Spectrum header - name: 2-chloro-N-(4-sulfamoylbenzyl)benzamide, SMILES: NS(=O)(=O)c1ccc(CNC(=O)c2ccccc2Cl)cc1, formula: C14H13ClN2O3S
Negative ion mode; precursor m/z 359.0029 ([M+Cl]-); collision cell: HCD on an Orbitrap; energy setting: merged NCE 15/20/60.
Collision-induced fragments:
abundant (above 30% of base peak): 323.0250 211.0175 156.0116
less abundant (5-30%): 41.9980
